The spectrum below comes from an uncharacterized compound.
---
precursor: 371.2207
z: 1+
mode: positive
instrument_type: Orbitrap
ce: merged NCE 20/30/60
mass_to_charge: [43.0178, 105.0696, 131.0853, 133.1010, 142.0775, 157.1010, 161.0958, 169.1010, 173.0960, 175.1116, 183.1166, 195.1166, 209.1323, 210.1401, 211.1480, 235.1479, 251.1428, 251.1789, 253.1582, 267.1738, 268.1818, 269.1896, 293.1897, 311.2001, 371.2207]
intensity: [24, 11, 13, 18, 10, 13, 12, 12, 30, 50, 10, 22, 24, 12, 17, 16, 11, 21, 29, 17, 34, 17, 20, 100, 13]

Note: [M+H]+ assumed; M = 371.2207 - 1.0073 = 370.2134 Da.
Within 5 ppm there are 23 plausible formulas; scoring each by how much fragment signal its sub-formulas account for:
C17H31N4O3P +0.1 ppm, 84%
C16H27FN6O3 +1.5 ppm, 84%
C23H30O4 -2.7 ppm, 100%
With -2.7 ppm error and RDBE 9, C23H30O4 fits the fragments better than the alternatives.
What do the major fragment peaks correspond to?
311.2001 C21H27O2+, loss of acetic acid (C2H4O2)
268.1818 C19H24O+, loss of C4H7O3
253.1582 C18H21O+, loss of C5H10O3
251.1789 C19H23+, loss of C4H8O4
209.1323 C16H17+, loss of C7H14O4
195.1166 C15H15+, loss of C8H16O4
175.1116 C12H15O+, loss of C11H16O3
173.0960 C12H13O+, loss of C11H18O3
43.0178 C2H3O+, loss of C21H28O3
Compound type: Lipids and lipid-like molecules > Steroids and steroid derivatives > Pregnane steroids
Result: Nomegestrol acetate | C23H30O4 | CC(=O)OC1(C(C)=O)CCC2C3C=C(C)C4=CC(=O)CCC4C3CCC21C
